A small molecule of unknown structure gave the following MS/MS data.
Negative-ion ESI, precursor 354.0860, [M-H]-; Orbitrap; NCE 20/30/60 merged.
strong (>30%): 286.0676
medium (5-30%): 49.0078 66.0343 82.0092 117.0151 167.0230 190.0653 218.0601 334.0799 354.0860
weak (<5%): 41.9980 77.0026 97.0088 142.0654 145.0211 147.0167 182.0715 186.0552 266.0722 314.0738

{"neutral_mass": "355.0944", "precursor_ion": "C16H12F4N3O2-", "fragments": "334.0799 C16H11F3N3O2-; 266.0722 C15H9FN3O-; 167.0230 C5H3F4N2-; 66.0343 C4H4N-; 49.0078 C4H-", "neutral_losses": "FH (hydrogen fluoride) to 334.0799", "diagnostic_ions": "41.9980 = cyanate", "formula": "C16H13F4N3O2", "rdbe": "10", "groups": "amide, alcohol, benzene ring", "smiles": "O=C(c1ccccc1-n1cccc1)N1N=C(C(F)F)CC1(O)C(F)F"}
